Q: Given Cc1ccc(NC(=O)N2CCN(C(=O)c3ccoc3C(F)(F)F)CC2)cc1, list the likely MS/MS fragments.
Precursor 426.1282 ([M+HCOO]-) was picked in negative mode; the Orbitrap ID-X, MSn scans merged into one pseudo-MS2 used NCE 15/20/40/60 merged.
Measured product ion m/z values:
30-100%: 135.0061 [C5H2F3O-]	247.0695 [C10H10F3N2O2-]	380.1228 [C18H17F3N3O3-]	87.0051 [C4HF2-]
5-30%: 115.0001 [C5HF2O-]	41.9983 [CNO-]	111.0564 [C5H7N2O-]	66.9989	44.9978
